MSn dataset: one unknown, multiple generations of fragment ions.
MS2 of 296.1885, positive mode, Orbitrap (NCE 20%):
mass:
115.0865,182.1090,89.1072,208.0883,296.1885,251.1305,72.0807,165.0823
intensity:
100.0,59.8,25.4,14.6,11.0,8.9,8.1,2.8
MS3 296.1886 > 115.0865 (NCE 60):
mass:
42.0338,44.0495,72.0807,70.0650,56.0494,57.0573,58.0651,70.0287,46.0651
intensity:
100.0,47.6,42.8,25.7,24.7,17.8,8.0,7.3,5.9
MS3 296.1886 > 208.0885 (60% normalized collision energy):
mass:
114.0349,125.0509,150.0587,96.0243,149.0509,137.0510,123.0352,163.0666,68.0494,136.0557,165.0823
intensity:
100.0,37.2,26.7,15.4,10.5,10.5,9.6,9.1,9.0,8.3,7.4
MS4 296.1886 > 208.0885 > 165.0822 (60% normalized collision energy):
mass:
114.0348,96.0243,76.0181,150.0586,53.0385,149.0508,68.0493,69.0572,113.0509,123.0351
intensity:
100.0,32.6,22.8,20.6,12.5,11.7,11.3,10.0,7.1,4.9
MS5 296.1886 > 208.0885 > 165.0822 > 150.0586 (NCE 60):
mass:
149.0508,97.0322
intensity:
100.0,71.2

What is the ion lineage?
C14H23FN5O+ -(C9H12FN3)-> C5H11N2O+
C14H23FN5O+ -(C4H12N2)-> C10H11FN3O+ -(CHNO)-> C9H10FN2+ -(CH3)-> C8H7FN2+
Adduct	[M+H]+
Formula	C14H22FN5O
Smiles	CN(C)CCNC(=O)NC1CCN(c2ncccc2F)C1
